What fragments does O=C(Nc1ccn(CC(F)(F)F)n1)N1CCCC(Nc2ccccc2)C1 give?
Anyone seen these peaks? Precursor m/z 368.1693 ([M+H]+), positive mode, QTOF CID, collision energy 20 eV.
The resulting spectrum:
84.081 56
175.123 3
177.139 100
192.039 26
203.118 41
275.112 12
368.170 20
Ion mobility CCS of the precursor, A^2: 178.6
